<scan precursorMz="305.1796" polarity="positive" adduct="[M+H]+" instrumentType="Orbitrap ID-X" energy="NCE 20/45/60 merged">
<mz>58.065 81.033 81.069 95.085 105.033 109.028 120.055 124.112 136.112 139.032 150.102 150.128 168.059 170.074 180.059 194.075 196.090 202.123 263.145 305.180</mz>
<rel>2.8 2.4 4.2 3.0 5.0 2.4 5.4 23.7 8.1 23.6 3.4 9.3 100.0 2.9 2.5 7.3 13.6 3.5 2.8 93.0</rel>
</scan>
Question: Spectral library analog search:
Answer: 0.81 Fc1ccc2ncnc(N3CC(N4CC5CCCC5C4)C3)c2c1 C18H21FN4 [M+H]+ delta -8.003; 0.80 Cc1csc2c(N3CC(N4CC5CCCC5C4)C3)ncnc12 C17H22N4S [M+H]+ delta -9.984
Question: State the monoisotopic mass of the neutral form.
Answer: 304.1722
Question: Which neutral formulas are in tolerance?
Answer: C10H23F3N4O3 (+0.3 ppm), C17H30Cl2 (-0.4 ppm), C16H24N4S (+0.5 ppm), C14H26FN2O2P (+2.4 ppm), C13H22F2N4O2 (+4.1 ppm); 8 CHNOPSFCl formulas within 5 ppm
Question: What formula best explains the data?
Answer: C16H24N4S
Question: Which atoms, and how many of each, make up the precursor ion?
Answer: C16H25N4S+
Question: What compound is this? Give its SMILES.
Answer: CSc1nc(C)cc(N2CC(N3CC4CCCC4C3)C2)n1
